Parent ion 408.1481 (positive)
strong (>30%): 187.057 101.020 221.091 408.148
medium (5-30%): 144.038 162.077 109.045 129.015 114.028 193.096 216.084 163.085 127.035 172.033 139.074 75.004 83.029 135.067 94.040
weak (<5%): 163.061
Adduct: [M+H]+
Neutral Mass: 407.1405
Candidate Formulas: C18H19F2N5O4 (+0.8 ppm), C15H23ClF5N3O2 (+2.3 ppm), C16H25NO11 (-4.8 ppm); 75 CHNOPSFCl formulas within 5 ppm
Formula: C18H19F2N5O4
Diagnostic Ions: 109.045 = fluorobenzyl
Groups: alcohol, methoxy, benzene ring, pyrazole, pyrimidine, aryl fluoride
Smiles: COc1cc(OC)c(F)c(COc2cnc(Nc3cnn(CCO)c3)nc2)c1F
Instrument: Orbitrap ID-X, MSn scans merged into one pseudo-MS2
Collision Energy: NCE 20/40/45/60 merged
